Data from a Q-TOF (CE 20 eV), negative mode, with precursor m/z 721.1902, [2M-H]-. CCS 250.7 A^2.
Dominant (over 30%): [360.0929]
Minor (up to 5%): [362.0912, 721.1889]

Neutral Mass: 361.0984
Formula: C18H19NO5S
Precursor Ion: C36H37N2O10S2-
